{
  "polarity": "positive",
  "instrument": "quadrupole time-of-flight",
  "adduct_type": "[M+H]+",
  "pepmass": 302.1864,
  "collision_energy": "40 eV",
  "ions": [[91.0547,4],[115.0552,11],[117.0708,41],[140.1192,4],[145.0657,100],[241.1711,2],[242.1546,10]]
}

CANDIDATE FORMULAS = C8H25FN7O2P (0.0 ppm), C17H23N3O2 (+0.3 ppm), C12H26F3N3S (-2.8 ppm); 16 CHNOPSFCl formulas within 10 ppm
FORMULA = C17H23N3O2
SMILES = NC(=O)NCC1CCCCN1C(=O)c1cccc2c1CCC2
